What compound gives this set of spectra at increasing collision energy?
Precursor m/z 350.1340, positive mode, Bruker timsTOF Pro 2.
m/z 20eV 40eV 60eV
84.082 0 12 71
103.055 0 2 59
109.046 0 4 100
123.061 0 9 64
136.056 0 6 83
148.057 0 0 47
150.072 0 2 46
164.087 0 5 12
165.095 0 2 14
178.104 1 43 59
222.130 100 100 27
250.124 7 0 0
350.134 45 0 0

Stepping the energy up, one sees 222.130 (C13H17FNO+) lose its lead to 109.046 (C7H6F+).
adduct	[M+H]+
fragments	222.130 C13H17FNO+, 178.104 C11H13FN+, 164.087 C10H11FN+, 150.072 C9H9FN+, 148.057 C9H7FN+, 136.056 C8H7FN+, 123.061 C8H8F+, 109.046 C7H6F+
formula	C17H20FN3O2S
name	2-[2-(4-fluorophenyl)-6-methylmorpholin-4-yl]-N-(1,3-thiazol-2-yl)propanamide
smiles	C(C)(C(=O)Nc1nccs1)N1CC(C)OC(c2ccc(F)cc2)C1
